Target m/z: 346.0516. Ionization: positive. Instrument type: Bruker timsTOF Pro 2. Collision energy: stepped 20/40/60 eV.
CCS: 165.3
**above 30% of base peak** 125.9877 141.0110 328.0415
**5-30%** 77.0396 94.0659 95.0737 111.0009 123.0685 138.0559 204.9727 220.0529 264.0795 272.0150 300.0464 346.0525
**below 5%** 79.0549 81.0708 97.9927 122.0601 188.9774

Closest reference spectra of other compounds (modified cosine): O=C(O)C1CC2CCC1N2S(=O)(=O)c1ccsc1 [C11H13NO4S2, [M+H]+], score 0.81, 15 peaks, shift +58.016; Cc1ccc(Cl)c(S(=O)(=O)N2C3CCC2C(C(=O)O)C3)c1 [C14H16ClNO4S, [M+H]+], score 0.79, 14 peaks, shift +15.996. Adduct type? [M+H]+. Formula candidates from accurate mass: C14H16ClNO5S (+1.6 ppm), C9H11ClF3N5O4 (-2.4 ppm), C12H13ClFN5O2S (-5.6 ppm), C7H16ClF3N3O5P (-7.2 ppm); 109 CHNOPSFCl formulas within 10 ppm. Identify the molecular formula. C14H16ClNO5S. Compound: 7-(2-chloro-5-methoxybenzenesulfonyl)-7-azabicyclo[2.2.1]heptane-2-carboxylic acid. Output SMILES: COc1ccc(Cl)c(S(=O)(=O)N2C3CCC2C(C(=O)O)C3)c1.
